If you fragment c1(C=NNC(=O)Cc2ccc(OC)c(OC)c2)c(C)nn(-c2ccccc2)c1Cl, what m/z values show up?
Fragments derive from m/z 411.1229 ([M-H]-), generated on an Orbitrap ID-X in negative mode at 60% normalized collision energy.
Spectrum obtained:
m/z|intensidade|atribuição
121.0284|100|
41.9979|29|CNO-
181.0503|29|
167.0600|27|
147.0077|22|
162.0311|14|
136.0518|13|
141.0448|11|
